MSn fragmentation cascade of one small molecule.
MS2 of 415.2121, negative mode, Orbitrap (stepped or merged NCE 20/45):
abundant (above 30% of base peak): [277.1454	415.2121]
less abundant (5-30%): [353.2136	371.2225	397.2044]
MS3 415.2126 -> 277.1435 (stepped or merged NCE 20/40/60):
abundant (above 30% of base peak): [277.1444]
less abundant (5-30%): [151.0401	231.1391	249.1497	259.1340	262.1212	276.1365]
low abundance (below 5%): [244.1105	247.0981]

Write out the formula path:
C24H31O6- -(C8H10O2)-> C16H21O4-
State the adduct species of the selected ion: [M-H]-
Formula: C24H32O6
How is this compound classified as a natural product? Terpenoids; Steroids
Inferred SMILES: CC12CCC(O)CC1CCC1C2C(=O)C(O)C2(C)C(c3ccc(=O)oc3)CCC12O
